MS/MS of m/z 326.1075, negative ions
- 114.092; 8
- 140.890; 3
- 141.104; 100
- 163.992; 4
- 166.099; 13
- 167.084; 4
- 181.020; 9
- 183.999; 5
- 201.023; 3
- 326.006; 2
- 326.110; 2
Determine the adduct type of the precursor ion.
[M-H]-
What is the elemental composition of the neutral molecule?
C15H19ClFN3O2
Assign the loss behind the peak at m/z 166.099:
C7H6ClFO
Rings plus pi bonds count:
7
Top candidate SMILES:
CNC(=O)C1CCCC1NC(=O)NCc1ccc(Cl)cc1F
Which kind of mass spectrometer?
Bruker timsTOF Pro 2
Collision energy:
20 eV
CCS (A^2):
176.9
